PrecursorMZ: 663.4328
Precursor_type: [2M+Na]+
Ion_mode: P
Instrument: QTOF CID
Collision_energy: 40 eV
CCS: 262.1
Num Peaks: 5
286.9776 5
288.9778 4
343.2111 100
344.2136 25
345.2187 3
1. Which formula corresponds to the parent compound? C17H28N4O2
